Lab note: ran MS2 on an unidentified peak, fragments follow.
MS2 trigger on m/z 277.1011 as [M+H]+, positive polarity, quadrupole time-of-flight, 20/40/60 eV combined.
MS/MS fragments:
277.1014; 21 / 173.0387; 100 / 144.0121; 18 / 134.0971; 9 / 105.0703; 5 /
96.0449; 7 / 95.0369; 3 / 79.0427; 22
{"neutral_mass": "276.0932", "precursor_ion": "C14H17N2O2S+", "fragments": "144.0121 C5H6NO2S+; 134.0971 C9H12N+; 105.0703 C8H9+; 79.0427 C5H5N+", "formula": "C14H16N2O2S", "rdbe": "8", "groups": "sulfonamide; benzene ring; pyridine", "smiles": "CN(C(C)c1ccccc1)S(=O)(=O)c1cccnc1"}
